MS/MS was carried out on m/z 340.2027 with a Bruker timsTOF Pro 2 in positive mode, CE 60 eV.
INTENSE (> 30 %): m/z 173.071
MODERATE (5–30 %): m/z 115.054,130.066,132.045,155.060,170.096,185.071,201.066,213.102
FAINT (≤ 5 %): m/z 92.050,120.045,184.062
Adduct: [M+H]+
Candidate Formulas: C13H25N9S (+0.2 ppm), C15H28F3N3S (-0.5 ppm), C20H25N3O2 (+2.2 ppm), C17H29ClF3N (+4.0 ppm), C15H25F4N3O (+6.0 ppm); 29 CHNOPSFCl formulas within 10 ppm
Formula: C20H25N3O2
Smiles: CCC1(CNC(=O)CCc2nc3ccccc3c(=O)n2C2CC2)CC1
